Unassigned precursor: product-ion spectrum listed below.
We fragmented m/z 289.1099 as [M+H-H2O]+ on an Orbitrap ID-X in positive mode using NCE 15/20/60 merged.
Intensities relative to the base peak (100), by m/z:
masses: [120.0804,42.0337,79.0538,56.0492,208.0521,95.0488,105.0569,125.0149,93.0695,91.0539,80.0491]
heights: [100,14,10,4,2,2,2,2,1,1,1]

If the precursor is [M+H-H2O]+, then M = 289.1099 + 17.0033 = 306.1132 Da.
Of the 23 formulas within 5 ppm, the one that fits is C16H19ClN2O2 (-1.0 ppm, RDBE 8).
Assign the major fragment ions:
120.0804 C8H10N+, loss of C8H8ClNO
79.0538 C6H7+, loss of C10H11ClN2O
56.0492 C3H6N+, loss of C13H12ClNO
42.0337 C2H4N+, loss of C14H14ClNO
Assigned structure c1ccc(CC(=O)NCCC(O)c2cccn2C)c(Cl)c1; molecular formula C16H19ClN2O2.
